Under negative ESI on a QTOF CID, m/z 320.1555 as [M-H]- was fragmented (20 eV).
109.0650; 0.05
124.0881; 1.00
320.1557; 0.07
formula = C15H23N5OS
rdbe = 7
smiles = CCc1cc(NC(=O)NC(C)(CC)c2nc(C)cs2)n(C)n1
